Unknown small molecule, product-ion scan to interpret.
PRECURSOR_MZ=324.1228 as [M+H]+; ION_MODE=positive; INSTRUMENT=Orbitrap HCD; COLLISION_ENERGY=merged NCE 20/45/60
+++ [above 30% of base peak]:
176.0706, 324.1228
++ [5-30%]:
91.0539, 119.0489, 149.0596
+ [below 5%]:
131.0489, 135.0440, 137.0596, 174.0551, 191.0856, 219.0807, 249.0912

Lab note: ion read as [M+H]+, so M = 324.1228 - 1.0073 = 323.1155 Da.
Tolerance 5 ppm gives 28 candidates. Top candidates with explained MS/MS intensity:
C19H17NO4 -0.7 ppm, 100%
C14H18ClN5O2 +1.9 ppm, 99%
C13H18N5O3P +2.5 ppm, 100%
C12H14FN7O3 +4.0 ppm, 99%
Tied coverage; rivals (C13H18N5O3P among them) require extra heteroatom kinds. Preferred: C19H17NO4, -0.7 ppm, RDBE 12.
Annotated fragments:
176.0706 C10H10NO2+, loss of C9H8O2
149.0596 C9H9O2+, loss of C10H9NO2
119.0489 C8H7O+, loss of C11H11NO3
91.0539 C7H7+, loss of C12H11NO4; benzyl/tropylium
The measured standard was (S)-Stylopine (C19H17NO4), SMILES c1cc2c(c3c1CC1c4cc5c(cc4CCN1C3)OCO5)OCO2.
Superclass/class: Alkaloids and derivatives > Protoberberine alkaloids and derivatives
In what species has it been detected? Chelidonium majus, Corydalis yanhusuo, Fumaria parviflora, Fumaria indica and others
